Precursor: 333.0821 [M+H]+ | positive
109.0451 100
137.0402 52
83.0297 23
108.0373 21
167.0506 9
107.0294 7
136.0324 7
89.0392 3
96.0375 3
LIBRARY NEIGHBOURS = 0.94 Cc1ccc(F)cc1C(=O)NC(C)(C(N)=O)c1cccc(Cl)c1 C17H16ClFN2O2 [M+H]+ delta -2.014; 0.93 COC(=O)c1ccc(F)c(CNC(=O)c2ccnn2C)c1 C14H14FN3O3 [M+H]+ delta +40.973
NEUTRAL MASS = 332.0743
CANDIDATE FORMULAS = C15H13FN4O2S (+1.5 ppm), C14H12N4O6 (-2.6 ppm), C12H19F3O3S2 (+6.2 ppm), C17H16O5S (+9.0 ppm); 88 CHNOPSFCl formulas within 10 ppm
FORMULA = C15H13FN4O2S
FRAGMENTS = 137.0402 C8H6FO+; 109.0451 C7H6F+; 108.0373 C7H5F+
DIAGNOSTIC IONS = 109.0451 = fluorobenzyl
SMILES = COC(=O)c1ccc(F)c(CSc2ncnc3c2cnn3C)c1
NAME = methyl 4-fluoro-3-[({1-methyl-1H-pyrazolo[3,4-d]pyrimidin-4-yl}sulfanyl)methyl]benzoate
INSTRUMENT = Bruker timsTOF Pro 2
COLLISION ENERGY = 60 eV
CCS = 173.5
